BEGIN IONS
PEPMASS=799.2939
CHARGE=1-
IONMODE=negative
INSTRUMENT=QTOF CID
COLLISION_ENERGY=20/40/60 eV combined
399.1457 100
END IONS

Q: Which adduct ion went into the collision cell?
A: [2M-H]-
Q: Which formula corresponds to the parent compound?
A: C21H19F3N4O
